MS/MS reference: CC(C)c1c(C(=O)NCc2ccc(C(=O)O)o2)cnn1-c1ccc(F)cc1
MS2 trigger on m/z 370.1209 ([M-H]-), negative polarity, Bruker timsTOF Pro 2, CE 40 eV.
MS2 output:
	m_z: 92.0507 intensity: 0.21 assignment: C6H6N-
	m_z: 96.0459 intensity: 0.11 assignment: C5H6NO-
	m_z: 110.0410 intensity: 1.00
	m_z: 134.0412 intensity: 0.10
	m_z: 176.0875 intensity: 0.14
	m_z: 190.0886 intensity: 0.09
	m_z: 201.0831 intensity: 0.03 assignment: C12H10FN2-
	m_z: 203.0989 intensity: 0.94 assignment: C12H12FN2-
	m_z: 215.0825 intensity: 0.23 assignment: C12H11N2O2-
	m_z: 226.0721 intensity: 0.02
	m_z: 246.1045 intensity: 0.02 assignment: C13H13FN3O-
Collision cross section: 199.5
